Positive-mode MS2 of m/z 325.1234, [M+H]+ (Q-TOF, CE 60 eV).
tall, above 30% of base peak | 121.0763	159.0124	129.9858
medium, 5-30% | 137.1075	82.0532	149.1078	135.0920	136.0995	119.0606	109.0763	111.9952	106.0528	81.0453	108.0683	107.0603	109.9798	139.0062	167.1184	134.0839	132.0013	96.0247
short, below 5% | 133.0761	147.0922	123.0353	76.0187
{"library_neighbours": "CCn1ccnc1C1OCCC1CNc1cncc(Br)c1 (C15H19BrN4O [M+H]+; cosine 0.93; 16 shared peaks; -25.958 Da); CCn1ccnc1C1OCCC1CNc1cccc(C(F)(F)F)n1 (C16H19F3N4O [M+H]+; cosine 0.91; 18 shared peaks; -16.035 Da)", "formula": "C15H18ClFN4O", "fragments": "159.0124 C6H5ClFN2+, 149.1078 C9H13N2+, 137.1075 C8H13N2+, 136.0995 C8H12N2+, 135.0920 C8H11N2+, 129.9858 C5H2ClFN+, 121.0763 C7H9N2+, 82.0532 C4H6N2+", "smiles": "n1cc(Cl)cc(F)c1NCC1CCOC1c1nccn1CC"}
